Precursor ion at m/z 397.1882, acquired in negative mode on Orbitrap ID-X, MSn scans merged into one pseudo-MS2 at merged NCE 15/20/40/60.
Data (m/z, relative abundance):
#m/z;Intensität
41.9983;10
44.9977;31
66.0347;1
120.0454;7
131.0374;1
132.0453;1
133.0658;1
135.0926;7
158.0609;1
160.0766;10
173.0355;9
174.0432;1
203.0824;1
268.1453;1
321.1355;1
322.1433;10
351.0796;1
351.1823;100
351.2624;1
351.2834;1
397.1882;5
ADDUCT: [M+HCOO]-
FRAGMENTS: 351.1823 C20H23N4O2-, 173.0355 C9H5N2O2-, 160.0766 C10H10NO-, 135.0926 C8H11N2-, 120.0454 C7H6NO-, 41.9983 CNO-
NEUTRAL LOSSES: CH2O2 (formic acid from the adduct) to 351.1823
FORMULA: C20H24N4O2
RDBE: 11
SMILES: Cn1nc2c(c1CNC(=O)c1cccc(C(=O)NC3CC3)c1)CCCC2
